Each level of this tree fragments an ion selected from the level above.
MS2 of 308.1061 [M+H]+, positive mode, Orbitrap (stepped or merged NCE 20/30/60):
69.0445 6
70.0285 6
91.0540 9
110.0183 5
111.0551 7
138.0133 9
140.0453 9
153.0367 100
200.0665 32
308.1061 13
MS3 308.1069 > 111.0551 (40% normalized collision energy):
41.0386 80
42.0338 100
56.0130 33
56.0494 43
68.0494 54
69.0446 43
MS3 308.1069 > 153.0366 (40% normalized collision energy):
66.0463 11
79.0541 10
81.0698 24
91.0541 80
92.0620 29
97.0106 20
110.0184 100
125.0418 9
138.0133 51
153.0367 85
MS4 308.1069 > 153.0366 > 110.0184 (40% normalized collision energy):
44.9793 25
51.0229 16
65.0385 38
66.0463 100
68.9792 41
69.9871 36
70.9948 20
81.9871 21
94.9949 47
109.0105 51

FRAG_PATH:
C14H18N3O3S+ -(C9H11NO2S)-> C5H7N2O+
C14H18N3O3S+ -(C6H9N3O2)-> C8H9OS+ -(C2H3O)-> C6H6S+
Formula	C14H17N3O3S
Smiles	CCc1sc(C(=O)N2CCN3C(=O)NC(=O)C3C2)cc1C
